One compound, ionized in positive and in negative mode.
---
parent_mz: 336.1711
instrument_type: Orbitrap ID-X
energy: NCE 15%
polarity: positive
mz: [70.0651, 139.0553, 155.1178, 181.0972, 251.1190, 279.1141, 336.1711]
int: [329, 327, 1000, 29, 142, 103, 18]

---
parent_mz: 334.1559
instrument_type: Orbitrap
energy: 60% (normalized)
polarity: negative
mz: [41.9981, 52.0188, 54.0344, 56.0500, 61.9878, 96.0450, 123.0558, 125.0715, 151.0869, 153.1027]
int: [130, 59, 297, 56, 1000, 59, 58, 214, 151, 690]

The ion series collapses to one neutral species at 335.1638 from 336.1711 as [M+H]+, 335.1632 from 334.1559 as [M-H]-.
1. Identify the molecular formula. C17H22FN3O3
2. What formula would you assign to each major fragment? from the [M+H]+ precursor, 279.1141 C14H16FN2O3+; 251.1190 C13H16FN2O2+; 155.1178 C8H15N2O+; 139.0553 C8H8FO+; 70.0651 C4H8N+
3. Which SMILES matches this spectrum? COc1ccc(CNC(=O)N2CCCC2C(=O)NC2CC2)cc1F
